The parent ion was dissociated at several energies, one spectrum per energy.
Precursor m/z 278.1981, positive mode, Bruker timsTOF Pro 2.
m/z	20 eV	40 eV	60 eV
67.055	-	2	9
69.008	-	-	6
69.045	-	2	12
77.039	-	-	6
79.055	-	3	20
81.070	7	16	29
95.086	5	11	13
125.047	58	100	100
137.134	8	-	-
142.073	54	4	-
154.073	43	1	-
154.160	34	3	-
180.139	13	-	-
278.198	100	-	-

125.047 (C4H5N4O+) becomes the base peak at high energy, while 278.198 (C14H24N5O+) holds that role at low energy.
Question: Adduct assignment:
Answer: [M+H]+
Question: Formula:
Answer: C14H23N5O
Question: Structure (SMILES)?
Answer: C(C)(C)C1N(C(=O)Nc2cn(C)nn2)CC12CCCC2
